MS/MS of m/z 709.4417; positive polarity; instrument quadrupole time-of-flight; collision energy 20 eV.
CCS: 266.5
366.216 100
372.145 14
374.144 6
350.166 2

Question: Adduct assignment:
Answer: [2M+Na]+
Question: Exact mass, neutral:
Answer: 343.2260
Question: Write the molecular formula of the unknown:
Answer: C20H29N3O2
Question: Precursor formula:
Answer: C40H58N6NaO4+
